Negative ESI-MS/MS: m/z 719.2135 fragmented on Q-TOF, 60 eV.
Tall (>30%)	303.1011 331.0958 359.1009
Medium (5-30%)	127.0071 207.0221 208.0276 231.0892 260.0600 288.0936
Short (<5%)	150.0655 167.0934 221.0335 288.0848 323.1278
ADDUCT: [2M-H]-
NEUTRAL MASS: 360.1102
FORMULA: C16H17ClN6O2
PRECURSOR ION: C32H33Cl2N12O4-
SMILES: O=c1nc(C2CCCCN2Cc2cc(=O)n3cc(Cl)ccc3n2)[nH][nH]1
NAME: 5-[1-({7-chloro-4-oxo-4H-pyrido[1,2-a]pyrimidin-2-yl}methyl)piperidin-2-yl]-2,3-dihydro-1H-1,2,4-triazol-3-one
